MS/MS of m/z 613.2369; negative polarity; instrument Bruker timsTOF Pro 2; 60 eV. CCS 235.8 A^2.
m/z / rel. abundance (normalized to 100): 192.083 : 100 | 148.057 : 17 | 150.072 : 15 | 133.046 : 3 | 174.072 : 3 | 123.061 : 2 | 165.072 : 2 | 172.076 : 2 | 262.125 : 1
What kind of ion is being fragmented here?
[2M-H]-
Monoisotopic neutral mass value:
307.1220
Elemental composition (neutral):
C16H18FNO4
Fragment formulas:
192.083 C11H11FNO-, 150.072 C9H9FN-, 148.057 C9H7FN-
Can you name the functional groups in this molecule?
carboxylic acid; amide; alcohol; benzene ring; aryl fluoride
SMILES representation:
O=C(O)c1cc2c(cc1F)CCN(C(=O)CC1(O)CCC1)C2
